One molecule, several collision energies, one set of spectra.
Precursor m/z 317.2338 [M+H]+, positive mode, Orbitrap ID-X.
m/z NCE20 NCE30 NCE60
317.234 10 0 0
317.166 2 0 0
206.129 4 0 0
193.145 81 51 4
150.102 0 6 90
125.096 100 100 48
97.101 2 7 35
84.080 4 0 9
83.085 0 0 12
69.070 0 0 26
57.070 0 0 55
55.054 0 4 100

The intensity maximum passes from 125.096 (C8H13O+) at low energy to 55.054 (C4H7+) at high energy.
formula: C18H28N4O
name: 4,6-dimethyl-2-[4-(2,2,3,3-tetramethylcyclopropanecarbonyl)piperazin-1-yl]pyrimidine
smiles: Cc1cc(C)nc(N2CCN(C(=O)C3C(C)(C)C3(C)C)CC2)n1
